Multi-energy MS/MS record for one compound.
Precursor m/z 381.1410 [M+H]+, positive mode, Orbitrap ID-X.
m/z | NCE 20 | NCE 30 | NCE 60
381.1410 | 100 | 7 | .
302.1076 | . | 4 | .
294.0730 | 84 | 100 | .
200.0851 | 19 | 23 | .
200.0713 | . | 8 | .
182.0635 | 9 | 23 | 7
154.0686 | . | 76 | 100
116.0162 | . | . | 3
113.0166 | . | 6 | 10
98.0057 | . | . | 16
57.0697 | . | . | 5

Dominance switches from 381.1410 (C17H25N4O2S2+) to 154.0686 (C8H12NS+) across the collision energy range.
1. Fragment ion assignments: 294.0730 C13H16N3OS2+; 200.0851 C8H14N3OS+; 182.0635 C9H12NOS+; 154.0686 C8H12NS+; 113.0166 C4H5N2S+; 98.0057 C4H4NS+
2. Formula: C17H24N4O2S2
3. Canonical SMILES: CC(C)(C)c1nc(CC(=O)Nc2nc(CN3CCOCC3)cs2)cs1
